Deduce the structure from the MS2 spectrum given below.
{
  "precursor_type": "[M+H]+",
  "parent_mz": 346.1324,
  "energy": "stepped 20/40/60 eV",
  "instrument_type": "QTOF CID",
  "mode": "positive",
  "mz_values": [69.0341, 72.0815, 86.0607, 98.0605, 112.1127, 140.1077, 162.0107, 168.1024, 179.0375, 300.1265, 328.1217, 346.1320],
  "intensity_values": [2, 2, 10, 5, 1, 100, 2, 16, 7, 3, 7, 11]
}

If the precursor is [M+H]+, then M = 346.1324 - 1.0073 = 345.1251 Da.
formula_candidates=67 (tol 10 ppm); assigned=C18H20ClN3O2; error=+2.1 ppm; rdbe=10
My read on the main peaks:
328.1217 C18H19ClN3O+, loss of water (H2O)
179.0375 C9H8ClN2+, loss of C9H13NO2
168.1024 C9H14NO2+, loss of C9H7ClN2
140.1077 C8H14NO+, loss of C10H7ClN2O
86.0607 C4H8NO+, loss of C14H13ClN2O
The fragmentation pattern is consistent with CC(C)C(C(=O)Nc1ccc2c(Cl)cccc2n1)N1CCCC1=O, formula C18H20ClN3O2.
